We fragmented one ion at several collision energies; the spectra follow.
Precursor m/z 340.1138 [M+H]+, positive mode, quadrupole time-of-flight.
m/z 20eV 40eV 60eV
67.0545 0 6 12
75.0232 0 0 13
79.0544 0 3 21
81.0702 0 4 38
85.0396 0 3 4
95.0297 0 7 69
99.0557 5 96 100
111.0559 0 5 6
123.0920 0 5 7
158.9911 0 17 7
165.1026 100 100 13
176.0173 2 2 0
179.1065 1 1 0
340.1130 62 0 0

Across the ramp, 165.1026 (C9H13N2O+) is the base peak at the low end and 99.0557 (C4H7N2O+) at the high end.
Q: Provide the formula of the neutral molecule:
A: C15H18FN3O3S
Q: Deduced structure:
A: Cc1nnc(CC2CCC(NS(=O)(=O)c3ccccc3F)C2)o1
